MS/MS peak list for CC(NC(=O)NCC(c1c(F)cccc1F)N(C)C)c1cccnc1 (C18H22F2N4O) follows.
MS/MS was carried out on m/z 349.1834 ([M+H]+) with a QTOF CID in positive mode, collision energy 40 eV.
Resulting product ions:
156.0623,100 = C8H8F2N+
149.0713,41 = C8H9N2O+
106.0656,29 = C7H8N+
136.0560,18 = C8H7FN+
184.0936,12 = C10H12F2N+
109.0453,7 = C7H6F+
182.0415,4 = C9H6F2NO+
